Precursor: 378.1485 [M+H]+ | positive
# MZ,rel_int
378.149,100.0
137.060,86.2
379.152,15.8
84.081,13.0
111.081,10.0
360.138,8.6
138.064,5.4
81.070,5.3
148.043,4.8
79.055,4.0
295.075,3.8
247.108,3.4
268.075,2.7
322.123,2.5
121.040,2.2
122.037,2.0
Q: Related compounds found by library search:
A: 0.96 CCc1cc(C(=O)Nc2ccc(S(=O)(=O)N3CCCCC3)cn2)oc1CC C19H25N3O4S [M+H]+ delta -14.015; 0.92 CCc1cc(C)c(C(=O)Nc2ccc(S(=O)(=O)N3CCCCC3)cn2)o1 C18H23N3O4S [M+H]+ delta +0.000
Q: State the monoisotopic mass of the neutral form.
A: 377.1409
Q: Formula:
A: C18H23N3O4S
Q: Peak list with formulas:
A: 137.060 C8H9O2+, 111.081 C7H11O+, 84.081 C5H10N+
Q: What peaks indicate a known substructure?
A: 84.081 = tetrahydropyridinium (piperidine type)
Q: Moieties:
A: amide, sulfonamide, pyridine, piperidine, furan
Q: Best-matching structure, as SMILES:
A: CCc1oc(C(=O)Nc2ccc(S(=O)(=O)N3CCCCC3)cn2)cc1C
Q: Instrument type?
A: Bruker timsTOF Pro 2
Q: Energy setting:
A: stepped 20/40/60 eV
Q: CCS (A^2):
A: 198.7
